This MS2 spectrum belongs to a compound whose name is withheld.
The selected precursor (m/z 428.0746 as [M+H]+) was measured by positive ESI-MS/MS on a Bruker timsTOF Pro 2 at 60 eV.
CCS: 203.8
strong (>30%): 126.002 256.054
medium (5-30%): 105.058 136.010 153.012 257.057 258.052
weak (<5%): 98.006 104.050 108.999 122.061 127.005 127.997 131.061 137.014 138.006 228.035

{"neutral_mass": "427.0660", "precursor_ion": "C20H18N3O4S2+", "fragments": "256.054 C13H10N3OS+, 153.012 C6H5N2OS+, 136.010 C6H4N2S+", "formula": "C20H17N3O4S2", "groups": "methoxy, aniline nitrogen, sulfonamide, benzene ring, thiophene, pyrimidine", "smiles": "COc1ccc(S(=O)(=O)N(C)c2ccc(Oc3ncnc4ccsc34)cc2)cc1"}
